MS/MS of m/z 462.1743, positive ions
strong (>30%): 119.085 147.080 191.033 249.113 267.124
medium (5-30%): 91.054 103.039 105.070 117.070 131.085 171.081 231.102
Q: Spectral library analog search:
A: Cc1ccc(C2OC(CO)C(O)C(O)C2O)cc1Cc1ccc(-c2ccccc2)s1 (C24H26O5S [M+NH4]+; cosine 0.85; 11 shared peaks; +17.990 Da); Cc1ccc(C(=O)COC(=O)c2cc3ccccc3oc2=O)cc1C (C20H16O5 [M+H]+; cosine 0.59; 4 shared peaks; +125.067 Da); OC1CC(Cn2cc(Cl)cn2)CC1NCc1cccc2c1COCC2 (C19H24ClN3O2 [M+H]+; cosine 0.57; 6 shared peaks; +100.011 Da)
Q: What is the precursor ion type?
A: [M+NH4]+
Q: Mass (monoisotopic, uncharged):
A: 444.1407
Q: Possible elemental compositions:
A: C24H25FO5S (-0.4 ppm), C22H19F3N4O3 (-1.0 ppm), C16H20F3N8O2P (+1.3 ppm), C13H27F3N2O9S (+3.5 ppm); 133 CHNOPSFCl formulas within 5 ppm
Q: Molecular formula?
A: C24H25FO5S
Q: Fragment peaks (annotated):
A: 267.124 C14H19O5+, 191.033 C11H8FS+, 147.080 C10H11O+, 119.085 C9H11+, 117.070 C9H9+
Q: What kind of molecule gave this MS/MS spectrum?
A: Organooxygen compounds / Carbohydrates and carbohydrate conjugates
Q: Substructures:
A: alcohol, benzene ring, thiophene, aryl fluoride
Q: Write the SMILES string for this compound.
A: c1(C)ccc(C2OC(CO)C(O)C(O)C2O)cc1Cc1ccc(-c2ccc(F)cc2)s1
Q: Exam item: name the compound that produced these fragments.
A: Canagliflozin
Q: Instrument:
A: Orbitrap ID-X
Q: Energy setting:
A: NCE 15/20/60 merged
